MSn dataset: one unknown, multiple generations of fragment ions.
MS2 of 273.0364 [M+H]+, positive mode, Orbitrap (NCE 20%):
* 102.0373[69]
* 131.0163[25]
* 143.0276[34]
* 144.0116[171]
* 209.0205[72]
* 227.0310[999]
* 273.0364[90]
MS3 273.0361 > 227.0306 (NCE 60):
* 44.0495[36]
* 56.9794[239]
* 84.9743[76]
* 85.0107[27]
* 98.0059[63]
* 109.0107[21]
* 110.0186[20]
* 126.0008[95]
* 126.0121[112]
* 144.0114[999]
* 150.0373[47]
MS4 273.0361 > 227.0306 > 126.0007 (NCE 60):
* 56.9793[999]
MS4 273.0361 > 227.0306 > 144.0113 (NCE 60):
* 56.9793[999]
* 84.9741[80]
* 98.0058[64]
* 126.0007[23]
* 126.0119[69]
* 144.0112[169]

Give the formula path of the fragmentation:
C10H13N2O3S2+ -(CH2O2)-> C9H11N2OS2+ -(C4H7NS)-> C5H4NOS+
{"formula": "C10H12N2O3S2", "smiles": "Cc1nc(C(=O)NC2(C(=O)O)CCSC2)cs1"}
